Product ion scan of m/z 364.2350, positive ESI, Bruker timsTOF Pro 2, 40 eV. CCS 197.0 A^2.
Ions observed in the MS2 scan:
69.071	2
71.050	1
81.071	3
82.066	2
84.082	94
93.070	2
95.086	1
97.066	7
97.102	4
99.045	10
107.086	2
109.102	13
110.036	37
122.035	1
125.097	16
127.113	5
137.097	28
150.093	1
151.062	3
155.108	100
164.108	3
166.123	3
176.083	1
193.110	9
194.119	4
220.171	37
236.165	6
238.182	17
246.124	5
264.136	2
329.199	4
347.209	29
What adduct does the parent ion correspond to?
[M+H]+
Precursor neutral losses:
H3N (ammonia) to 347.209
Which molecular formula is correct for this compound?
C18H29N5O3
In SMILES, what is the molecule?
CCCC1CC(C(=O)N2CCC(n3cnc(C(N)=O)c3N)CC2)CCO1
What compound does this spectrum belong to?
5-amino-1-[1-(2-propyloxane-4-carbonyl)piperidin-4-yl]-1H-imidazole-4-carboxamide
